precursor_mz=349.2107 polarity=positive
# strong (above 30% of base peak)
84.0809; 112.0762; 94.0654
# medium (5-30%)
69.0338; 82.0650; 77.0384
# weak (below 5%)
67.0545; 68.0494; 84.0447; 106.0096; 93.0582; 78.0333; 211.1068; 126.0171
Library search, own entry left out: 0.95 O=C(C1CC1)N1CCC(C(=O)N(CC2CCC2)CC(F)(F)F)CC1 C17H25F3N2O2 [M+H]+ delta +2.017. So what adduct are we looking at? [M+H]+. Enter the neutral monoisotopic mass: 348.2025. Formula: C17H27F3N2O2. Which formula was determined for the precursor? C17H28F3N2O2+. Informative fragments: 84.0809 = tetrahydropyridinium (piperidine type). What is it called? 1-cyclopropanecarbonyl-N-(3-methylbutan-2-yl)-N-(2,2,2-trifluoroethyl)piperidine-4-carboxamide. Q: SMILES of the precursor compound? CC(C)C(C)N(CC(F)(F)F)C(=O)C1CCN(C(=O)C2CC2)CC1. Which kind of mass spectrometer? Bruker timsTOF Pro 2. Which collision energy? 60 eV. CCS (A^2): 174.9.
